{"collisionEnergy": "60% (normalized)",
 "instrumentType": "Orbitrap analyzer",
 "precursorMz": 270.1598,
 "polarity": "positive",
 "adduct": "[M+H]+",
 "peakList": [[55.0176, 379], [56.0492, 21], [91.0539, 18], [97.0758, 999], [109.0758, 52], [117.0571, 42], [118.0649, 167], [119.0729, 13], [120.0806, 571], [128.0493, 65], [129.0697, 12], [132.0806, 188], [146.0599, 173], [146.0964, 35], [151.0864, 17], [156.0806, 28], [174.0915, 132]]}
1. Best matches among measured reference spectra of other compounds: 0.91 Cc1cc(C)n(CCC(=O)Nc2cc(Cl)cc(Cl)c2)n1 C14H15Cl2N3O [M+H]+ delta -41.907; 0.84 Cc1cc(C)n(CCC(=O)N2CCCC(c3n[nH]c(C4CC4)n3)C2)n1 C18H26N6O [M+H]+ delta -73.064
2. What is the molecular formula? C16H19N3O
3. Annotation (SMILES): Cc1cc(C)n(CCC(=O)N2CCc3ccccc32)n1
